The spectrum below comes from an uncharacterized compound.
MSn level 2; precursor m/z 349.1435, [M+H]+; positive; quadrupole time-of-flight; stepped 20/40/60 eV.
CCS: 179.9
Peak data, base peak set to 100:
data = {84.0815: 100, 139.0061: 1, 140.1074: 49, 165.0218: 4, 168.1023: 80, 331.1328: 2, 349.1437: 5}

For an [M+H]+ ion, the uncharged species has mass 349.1435 - 1.0073 = 348.1362 Da.
How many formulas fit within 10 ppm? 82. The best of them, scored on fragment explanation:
C12H18F2N6O4 +1.3 ppm, 100%
C15H20N6O2S -1.8 ppm, 100%
C14H24N2O6S +2.1 ppm, 100%
C17H21ClN4O2 +2.6 ppm, 100%
C16H21N4O3P +3.1 ppm, 100%
Same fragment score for C17H21ClN4O2 and C12H18F2N6O4; reported formula C17H21ClN4O2 (error +2.6 ppm, RDBE 9).
Top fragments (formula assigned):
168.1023 C9H14NO2+, loss of C8H8ClN3
165.0218 C8H6ClN2+, loss of C9H16N2O2
140.1074 C8H14NO+, loss of C9H8ClN3O
84.0815 C5H10N+, loss of C12H12ClN3O2; tetrahydropyridinium (piperidine type)
Everything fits N-({6-chloroimidazo[1,2-a]pyridin-2-yl}methyl)-1-propanoylpiperidine-2-carboxamide, C17H21ClN4O2, SMILES CCC(=O)N1CCCCC1C(=O)NCc1cn2cc(Cl)ccc2n1.
